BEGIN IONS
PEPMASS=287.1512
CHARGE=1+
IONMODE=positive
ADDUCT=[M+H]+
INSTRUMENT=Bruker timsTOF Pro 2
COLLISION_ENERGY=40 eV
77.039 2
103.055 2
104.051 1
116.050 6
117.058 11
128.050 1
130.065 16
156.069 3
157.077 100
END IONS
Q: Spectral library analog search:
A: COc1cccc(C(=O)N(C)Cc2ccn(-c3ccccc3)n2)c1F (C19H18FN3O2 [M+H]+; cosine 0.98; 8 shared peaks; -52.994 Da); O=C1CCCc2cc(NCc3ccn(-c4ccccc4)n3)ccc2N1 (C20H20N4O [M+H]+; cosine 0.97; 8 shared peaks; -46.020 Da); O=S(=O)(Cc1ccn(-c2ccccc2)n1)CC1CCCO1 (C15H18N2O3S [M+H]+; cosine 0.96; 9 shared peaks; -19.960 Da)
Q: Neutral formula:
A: C15H18N4O2
Q: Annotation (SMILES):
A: NC(=O)C1CN(Cc2ccn(-c3ccccc3)n2)CCO1
